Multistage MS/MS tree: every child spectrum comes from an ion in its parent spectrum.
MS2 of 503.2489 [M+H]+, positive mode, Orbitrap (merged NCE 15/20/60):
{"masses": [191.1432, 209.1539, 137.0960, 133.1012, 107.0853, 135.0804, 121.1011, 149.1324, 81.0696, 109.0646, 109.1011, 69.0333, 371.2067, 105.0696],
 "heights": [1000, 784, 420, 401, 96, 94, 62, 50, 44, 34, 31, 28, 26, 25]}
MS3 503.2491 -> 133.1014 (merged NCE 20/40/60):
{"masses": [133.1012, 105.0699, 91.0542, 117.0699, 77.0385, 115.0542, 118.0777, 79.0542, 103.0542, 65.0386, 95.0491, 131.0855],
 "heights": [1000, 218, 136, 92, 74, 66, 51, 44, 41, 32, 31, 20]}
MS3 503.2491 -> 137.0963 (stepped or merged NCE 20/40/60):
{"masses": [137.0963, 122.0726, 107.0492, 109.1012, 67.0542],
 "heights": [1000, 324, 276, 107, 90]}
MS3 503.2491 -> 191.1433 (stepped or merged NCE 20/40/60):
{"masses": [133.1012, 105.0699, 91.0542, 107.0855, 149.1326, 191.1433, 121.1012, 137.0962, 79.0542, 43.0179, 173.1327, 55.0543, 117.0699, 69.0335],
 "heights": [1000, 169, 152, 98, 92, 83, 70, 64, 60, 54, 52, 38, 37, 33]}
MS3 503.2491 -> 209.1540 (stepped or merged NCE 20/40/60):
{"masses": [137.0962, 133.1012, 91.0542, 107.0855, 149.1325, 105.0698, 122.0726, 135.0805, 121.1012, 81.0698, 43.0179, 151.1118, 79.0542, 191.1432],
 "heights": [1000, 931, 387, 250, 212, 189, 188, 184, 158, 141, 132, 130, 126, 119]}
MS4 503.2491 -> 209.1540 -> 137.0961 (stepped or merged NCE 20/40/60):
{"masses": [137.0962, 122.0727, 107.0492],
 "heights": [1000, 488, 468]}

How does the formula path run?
C24H39O11+ -(C14H26O11)-> C10H13+
C24H39O11+ -(C15H26O10)-> C9H13O+
C24H39O11+ -(C11H20O10)-> C13H19O+
C24H39O11+ -(C11H18O9)-> C13H21O2+ -(C4H8O)-> C9H13O+
Formula	C24H38O11
Np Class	Terpenoids > Apocarotenoids > Megastigmanes
Smiles	CC1=CC(=O)CC(C)(C)C1C=CC(C)OC1OC(CO)C(O)C(O)C1OC1OCC(O)(CO)C1O
Name	Salvionoside B
Reported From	Trifolium alexandrinum
